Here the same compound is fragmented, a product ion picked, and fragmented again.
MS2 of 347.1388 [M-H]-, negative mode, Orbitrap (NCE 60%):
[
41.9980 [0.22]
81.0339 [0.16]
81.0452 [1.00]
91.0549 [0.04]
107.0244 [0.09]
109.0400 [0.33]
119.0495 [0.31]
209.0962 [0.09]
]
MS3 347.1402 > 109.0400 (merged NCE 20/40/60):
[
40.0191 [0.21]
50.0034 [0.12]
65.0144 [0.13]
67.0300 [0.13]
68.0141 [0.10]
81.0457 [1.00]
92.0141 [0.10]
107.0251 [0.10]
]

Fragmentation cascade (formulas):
C21H19N2O3- -(C16H14O2)-> C5H5N2O-
Empirical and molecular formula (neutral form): C21H20N2O3. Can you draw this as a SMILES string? Cc1ccc(C(O)(C(=O)NN=Cc2ccco2)c2ccc(C)cc2)cc1.
